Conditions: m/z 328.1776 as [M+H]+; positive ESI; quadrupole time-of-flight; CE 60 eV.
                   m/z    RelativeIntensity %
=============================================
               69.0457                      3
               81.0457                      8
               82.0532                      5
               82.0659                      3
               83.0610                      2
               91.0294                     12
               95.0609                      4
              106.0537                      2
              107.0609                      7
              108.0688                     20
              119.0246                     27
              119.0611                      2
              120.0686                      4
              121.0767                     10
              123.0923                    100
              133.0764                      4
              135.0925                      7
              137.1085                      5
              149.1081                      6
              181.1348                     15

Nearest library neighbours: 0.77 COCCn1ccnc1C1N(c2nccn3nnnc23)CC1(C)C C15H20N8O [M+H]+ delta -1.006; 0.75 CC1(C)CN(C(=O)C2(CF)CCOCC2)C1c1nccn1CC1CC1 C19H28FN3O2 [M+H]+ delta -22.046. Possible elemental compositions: C17H21N5O2 (+2.4 ppm), C14H31ClNO3P (-8.2 ppm), C10H26FN7S2 (+8.6 ppm); 31 CHNOPSFCl formulas within 10 ppm. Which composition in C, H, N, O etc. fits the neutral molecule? C17H21N5O2. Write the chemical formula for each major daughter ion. 181.1348 C10H17N2O+, 123.0923 C7H11N2+, 119.0246 C6H3N2O+, 108.0688 C6H8N2+, 91.0294 C5H3N2+. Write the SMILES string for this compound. c1cc(C#N)[nH]c1C(=O)N1CC(C)(C)C1c1nccn1CCOC. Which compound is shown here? 5-{2-[1-(2-methoxyethyl)-1H-imidazol-2-yl]-3,3-dimethylazetidine-1-carbonyl}-1H-pyrrole-2-carbonitrile.
